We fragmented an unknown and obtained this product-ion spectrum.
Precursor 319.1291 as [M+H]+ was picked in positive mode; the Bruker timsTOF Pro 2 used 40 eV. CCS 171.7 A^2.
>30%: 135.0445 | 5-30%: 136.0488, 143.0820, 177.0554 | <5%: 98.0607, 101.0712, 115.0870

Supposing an [M+H]+ ion, M works out to 319.1291 - 1.0073 = 318.1218 Da.
We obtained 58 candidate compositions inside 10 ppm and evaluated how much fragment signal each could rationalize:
C16H18N2O5 +0.8 ppm, 93%
C10H19N6O4P +4.0 ppm, 93%
C9H15FN8O4 +5.6 ppm, 93%
Equal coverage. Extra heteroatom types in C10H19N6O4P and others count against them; C16H18N2O5 stands (+0.8 ppm, RDBE 9).
My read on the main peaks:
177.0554 C10H9O3+, loss of C6H10N2O2
143.0820 C6H11N2O2+, loss of C10H8O3
135.0445 C8H7O2+, loss of C8H12N2O3; methylenedioxybenzyl or methoxybenzoyl
101.0712 C4H9N2O+, loss of C12H10O4
98.0607 C5H8NO+, loss of C11H11NO4
The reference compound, CCN(C(=O)CCc1ccc2c(c1)OCO2)C1CC(=O)NC1=O, has the formula C16H18N2O5.
